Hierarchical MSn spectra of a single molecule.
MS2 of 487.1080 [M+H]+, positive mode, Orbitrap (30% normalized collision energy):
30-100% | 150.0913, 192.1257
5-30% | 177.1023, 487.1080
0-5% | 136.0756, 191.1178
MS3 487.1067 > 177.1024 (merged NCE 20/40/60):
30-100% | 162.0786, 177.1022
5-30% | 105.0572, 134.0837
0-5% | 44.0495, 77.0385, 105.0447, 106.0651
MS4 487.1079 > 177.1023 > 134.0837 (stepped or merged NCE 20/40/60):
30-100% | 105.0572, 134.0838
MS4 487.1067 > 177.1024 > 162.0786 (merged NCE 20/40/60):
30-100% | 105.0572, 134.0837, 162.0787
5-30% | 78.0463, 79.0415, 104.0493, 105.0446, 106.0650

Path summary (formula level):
C20H22F3N4O3S2+ -(C10H9F3N2O2S2)-> C10H13N2O+ -(C2H3O)-> C8H10N2+
C20H22F3N4O3S2+ -(C10H9F3N2O2S2)-> C10H13N2O+ -(CH3)-> C9H10N2O+
Formula: C20H21F3N4O3S2
Name: 1-(3-METHOXYPHENYL)-4-({2-METHYL-5-[5-(TRIFLUOROMETHYL)-1H-PYRAZOL-3-YL]THIOPHEN-3-YL}SULFONYL)PIPERAZINE
Smiles: COc1cccc(N2CCN(S(=O)(=O)c3cc(-c4cc(C(F)(F)F)[nH]n4)sc3C)CC2)c1
